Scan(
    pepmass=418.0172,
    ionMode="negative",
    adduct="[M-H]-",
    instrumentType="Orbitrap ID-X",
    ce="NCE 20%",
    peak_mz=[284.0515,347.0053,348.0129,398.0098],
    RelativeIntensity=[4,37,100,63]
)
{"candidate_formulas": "C17H10F5NO4S (-1.4 ppm), C18H14NO7PS (+3.9 ppm), C14H6FN7O8 (-4.1 ppm); 135 CHNOPSFCl formulas within 5 ppm", "formula": "C17H10F5NO4S", "class": "Organooxygen compounds / Ethers", "name": "(Rac)-PT2399", "smiles": "N#Cc1cc(F)cc(Oc2ccc(S(=O)(=O)C(F)F)c3c2CC(F)(F)C3O)c1"}
